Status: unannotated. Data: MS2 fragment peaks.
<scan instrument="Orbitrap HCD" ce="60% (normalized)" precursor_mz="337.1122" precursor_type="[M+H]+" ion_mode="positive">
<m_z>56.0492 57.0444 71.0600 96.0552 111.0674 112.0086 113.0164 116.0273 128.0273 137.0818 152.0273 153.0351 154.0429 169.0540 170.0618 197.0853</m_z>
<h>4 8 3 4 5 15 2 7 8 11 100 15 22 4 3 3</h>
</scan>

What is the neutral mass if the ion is [M+H]+? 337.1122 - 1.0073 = 336.1049 Da.
Taking C15H17FN4O2S from the 40 candidates at 5 ppm (-2.1 ppm error, RDBE 9).
MS2 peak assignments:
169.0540 C6H9N4S+, loss of C9H9FO2
154.0429 C6H8N3S+, loss of C9H10FNO2
152.0273 C6H6N3S+, loss of C9H12FNO2
128.0273 C4H6N3S+, loss of C11H12FNO2
116.0273 C3H6N3S+, loss of C12H12FNO2
112.0086 C4H4N2S+, loss of C11H14FN2O2
56.0492 C3H6N+, loss of C12H12FN3O2S
Fragment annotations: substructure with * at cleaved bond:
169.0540 *NC1CN(c2nnc(C)s2)C1
154.0429 *C1CN(c2nnc(C)s2)C1
152.0273 *C1CN(c2nnc(C)s2)C1
116.0273 *N(*)c1nnc(C)s1
The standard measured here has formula C15H17FN4O2S and structure Cc1nnc(N2CC(NC(=O)C(C)Oc3ccccc3F)C2)s1.
